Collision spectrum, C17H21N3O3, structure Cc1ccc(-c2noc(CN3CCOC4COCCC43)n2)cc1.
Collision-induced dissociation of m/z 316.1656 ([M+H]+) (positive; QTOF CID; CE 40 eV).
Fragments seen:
86.061, 0.04 "C4H8NO+"
100.076, 0.03 "C5H10NO+"
112.076, 0.16 "C6H10NO+"
126.092, 0.44 "C7H12NO+"
128.071, 0.13 "C6H10NO2+"
156.102, 1.00 "C8H14NO2+"
Ion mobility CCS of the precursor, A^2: 179.0
